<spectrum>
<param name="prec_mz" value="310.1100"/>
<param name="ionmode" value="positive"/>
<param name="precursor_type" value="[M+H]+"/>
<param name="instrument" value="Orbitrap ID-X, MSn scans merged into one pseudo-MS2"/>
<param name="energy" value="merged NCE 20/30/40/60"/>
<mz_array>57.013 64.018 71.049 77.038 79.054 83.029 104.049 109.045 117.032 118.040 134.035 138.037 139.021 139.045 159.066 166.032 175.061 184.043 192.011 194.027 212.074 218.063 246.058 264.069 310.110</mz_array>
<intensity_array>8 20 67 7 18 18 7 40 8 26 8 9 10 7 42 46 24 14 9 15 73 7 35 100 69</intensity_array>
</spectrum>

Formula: C15H19NO4S
Smiles: CCOC(=O)c1c(NC(=O)C2CCCO2)sc2c1CCC2
